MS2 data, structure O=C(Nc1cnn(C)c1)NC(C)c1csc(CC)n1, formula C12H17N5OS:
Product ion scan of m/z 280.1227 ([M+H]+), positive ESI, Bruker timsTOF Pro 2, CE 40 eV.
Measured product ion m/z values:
0-5% at m/z 124.0510 [C5H6N3O+].
5-30% at m/z 125.0297 [C6H7NS+]	85.0111.
30-100% at m/z 140.0531 [C7H10NS+].
CCS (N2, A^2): 165.0
